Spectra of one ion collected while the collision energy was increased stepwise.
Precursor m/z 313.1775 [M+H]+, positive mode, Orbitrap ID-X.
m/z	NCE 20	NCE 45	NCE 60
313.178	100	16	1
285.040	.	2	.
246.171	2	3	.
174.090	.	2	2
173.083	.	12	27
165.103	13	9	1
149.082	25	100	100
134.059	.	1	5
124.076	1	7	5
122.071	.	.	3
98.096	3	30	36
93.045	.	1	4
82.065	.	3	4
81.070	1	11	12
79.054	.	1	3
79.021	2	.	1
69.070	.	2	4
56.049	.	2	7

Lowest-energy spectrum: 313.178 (C16H21N6O+) on top. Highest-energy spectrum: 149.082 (C7H9N4+) on top.
FORMULA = C16H20N6O
SMILES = C1CC(C)C(N(C)c2ncnc3[nH]ccc23)CN1C(=O)CC#N
NAME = Tofacitinib
